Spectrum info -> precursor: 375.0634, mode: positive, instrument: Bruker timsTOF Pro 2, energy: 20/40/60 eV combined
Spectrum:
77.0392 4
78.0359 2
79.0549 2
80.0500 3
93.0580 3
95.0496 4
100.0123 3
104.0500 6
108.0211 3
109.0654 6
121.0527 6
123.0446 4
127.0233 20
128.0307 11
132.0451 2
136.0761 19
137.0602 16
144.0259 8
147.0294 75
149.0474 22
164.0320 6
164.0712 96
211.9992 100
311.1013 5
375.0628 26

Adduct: [M+H]+
Assign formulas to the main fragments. 211.9992 C6H5F3NO2S+; 164.0712 C9H10NO2+; 149.0474 C8H7NO2+; 137.0602 C8H9O2+; 136.0761 C8H10NO+; 128.0307 C6H4F2N+; 121.0527 C7H7NO+; 104.0500 C7H6N+
The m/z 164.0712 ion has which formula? C9H10NO2+
Loss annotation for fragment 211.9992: C9H9NO2
Assigned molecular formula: C15H13F3N2O4S
Anyone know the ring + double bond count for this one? 9
Enter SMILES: COc1ccc2c(c1)N(S(=O)(=O)c1ccc(C(F)(F)F)nc1)CCO2
Compound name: 6-methoxy-4-{[6-(trifluoromethyl)pyridin-3-yl]sulfonyl}-3,4-dihydro-2H-1,4-benzoxazine
